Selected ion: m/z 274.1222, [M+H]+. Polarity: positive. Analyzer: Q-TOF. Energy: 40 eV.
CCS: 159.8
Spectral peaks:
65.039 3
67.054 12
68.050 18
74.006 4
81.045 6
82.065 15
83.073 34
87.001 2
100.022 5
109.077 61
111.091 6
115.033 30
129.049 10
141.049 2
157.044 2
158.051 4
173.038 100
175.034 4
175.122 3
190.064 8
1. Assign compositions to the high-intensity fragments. 173.038 C6H9N2O2S+; 109.077 C6H9N2+; 83.073 C5H9N+
2. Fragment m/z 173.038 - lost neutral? C5H11NO
3. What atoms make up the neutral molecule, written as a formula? C11H19N3O3S
4. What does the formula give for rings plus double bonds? 4
5. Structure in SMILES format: CCn1cc(S(=O)(=O)NC2CC(C)(O)C2)nc1C
